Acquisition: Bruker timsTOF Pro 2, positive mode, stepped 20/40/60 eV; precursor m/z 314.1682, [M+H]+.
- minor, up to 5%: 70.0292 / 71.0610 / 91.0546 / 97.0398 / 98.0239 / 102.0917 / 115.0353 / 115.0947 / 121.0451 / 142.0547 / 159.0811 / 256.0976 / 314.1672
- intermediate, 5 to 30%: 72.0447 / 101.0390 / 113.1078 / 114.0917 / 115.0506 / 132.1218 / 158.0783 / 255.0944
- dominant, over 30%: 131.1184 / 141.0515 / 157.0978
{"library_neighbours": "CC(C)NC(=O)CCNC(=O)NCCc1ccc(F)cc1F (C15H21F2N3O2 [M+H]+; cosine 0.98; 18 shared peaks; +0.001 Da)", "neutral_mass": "313.1602", "candidate_formulas": "C15H21F2N3O2 (+2.4 ppm), C13H26F2NO3P (-2.9 ppm), C14H26ClF2NO2 (-3.5 ppm); 25 CHNOPSFCl formulas within 10 ppm", "formula": "C15H21F2N3O2", "fragments": "157.0978 C7H13N2O2+, 141.0515 C8H7F2+, 131.1184 C6H15N2O+", "smiles": "CC(C)NC(=O)CCNC(=O)NCCc1cccc(F)c1F"}
